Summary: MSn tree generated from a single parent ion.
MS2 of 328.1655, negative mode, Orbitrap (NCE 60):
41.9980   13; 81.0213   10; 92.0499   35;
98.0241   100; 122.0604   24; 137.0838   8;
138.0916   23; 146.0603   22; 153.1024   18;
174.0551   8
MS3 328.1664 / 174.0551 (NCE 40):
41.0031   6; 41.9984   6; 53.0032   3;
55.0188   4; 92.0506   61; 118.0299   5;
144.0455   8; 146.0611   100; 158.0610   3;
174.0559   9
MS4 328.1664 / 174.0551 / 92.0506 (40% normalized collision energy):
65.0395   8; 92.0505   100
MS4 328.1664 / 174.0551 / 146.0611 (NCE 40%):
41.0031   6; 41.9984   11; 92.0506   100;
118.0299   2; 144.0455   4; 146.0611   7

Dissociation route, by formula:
C18H22N3O3-, minus C8H14N2O gives C10H8NO2-, minus C4H2O2 gives C6H6N-
C18H22N3O3-, minus C8H14N2O gives C10H8NO2-, minus CO gives C9H8NO-
ADDUCT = [M-H]-
FORMULA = C18H23N3O3
SMILES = CC1(C)CC(=O)CC(=NNC(=O)CCC(=O)Nc2ccccc2)C1
